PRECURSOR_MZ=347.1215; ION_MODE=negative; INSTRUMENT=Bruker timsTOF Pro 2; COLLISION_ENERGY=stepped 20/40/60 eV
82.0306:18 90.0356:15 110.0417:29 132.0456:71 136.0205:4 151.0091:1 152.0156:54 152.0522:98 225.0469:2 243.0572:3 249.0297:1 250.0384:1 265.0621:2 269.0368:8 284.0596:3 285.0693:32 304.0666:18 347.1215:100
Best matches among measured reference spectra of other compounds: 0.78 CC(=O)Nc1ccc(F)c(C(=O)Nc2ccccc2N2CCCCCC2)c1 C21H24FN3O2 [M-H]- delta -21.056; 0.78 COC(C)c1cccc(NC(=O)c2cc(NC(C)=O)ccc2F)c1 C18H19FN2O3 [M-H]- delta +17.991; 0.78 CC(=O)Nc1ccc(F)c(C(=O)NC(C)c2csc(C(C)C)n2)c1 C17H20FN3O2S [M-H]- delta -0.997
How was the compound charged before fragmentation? [M-H]-
Uncharged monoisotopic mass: 348.1285
Molecular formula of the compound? C18H18F2N2O3
Which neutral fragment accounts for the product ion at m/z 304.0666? C3H7
What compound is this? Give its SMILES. CC(=O)Nc1ccc(F)c(C(=O)Nc2cc(F)ccc2OC(C)C)c1
